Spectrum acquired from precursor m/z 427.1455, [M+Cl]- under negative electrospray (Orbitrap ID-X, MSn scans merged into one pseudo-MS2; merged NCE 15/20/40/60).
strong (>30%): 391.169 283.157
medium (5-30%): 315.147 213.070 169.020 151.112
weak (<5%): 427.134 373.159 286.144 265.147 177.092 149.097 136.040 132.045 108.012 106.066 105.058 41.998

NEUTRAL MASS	392.1770
FORMULA	C20H28N2O4S
FRAGMENTS	391.169 C20H27N2O4S-; 213.070 C9H13N2O2S-; 151.112 C10H15O-; 105.058 C7H7N-
DIAGNOSTIC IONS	41.998 = cyanate
GROUPS	amide; ketone; sulfonamide; benzene ring
SMILES	c1cc(S(=O)(=O)N(C)C)cc(NC(=O)C23CCC(C)(C(=O)C2)C3(C)C)c1C
